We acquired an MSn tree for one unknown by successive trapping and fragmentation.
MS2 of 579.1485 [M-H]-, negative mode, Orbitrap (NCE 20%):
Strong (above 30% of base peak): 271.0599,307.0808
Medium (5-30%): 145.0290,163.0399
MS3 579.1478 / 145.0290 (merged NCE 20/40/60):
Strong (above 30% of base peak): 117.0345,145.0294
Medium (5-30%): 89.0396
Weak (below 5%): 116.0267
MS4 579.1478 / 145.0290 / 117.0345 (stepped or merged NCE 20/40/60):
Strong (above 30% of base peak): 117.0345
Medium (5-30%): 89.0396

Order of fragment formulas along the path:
C30H27O12-, minus C21H22O10 gives C9H5O2-, minus CO gives C8H5O-
1. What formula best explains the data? C30H28O12
2. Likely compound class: Flavonoids / Flavonoid glycosides
3. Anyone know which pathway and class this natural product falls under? Shikimates and Phenylpropanoids / Flavonoids
4. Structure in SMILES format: O=C(C=Cc1ccc(O)cc1)OC1C(O)C(CO)OC(Oc2cc(O)c3c(c2)OC(c2ccc(O)cc2)CC3=O)C1O
5. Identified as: 7-[3-O-(4-Hydroxycinnamoyl)-beta-D-glucopyranosyloxy]-4',5-dihydroxyflavanone
